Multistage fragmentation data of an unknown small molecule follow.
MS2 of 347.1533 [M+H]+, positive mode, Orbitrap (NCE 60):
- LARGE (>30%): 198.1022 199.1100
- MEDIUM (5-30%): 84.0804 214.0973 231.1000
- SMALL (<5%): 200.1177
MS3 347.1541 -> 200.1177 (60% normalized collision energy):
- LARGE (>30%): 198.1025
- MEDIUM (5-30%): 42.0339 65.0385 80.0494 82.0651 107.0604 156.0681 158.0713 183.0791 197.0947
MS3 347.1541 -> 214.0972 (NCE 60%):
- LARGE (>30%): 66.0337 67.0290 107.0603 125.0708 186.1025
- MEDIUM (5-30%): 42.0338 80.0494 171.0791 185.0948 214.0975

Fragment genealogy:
C17H23N4O2S+ -(C5H9NO2S)-> C12H14N3+
Formula: C17H22N4O2S
Smiles: Cc1cc(C)nc(Nc2ccc(S(=O)(=O)N3CCCCC3)cc2)n1
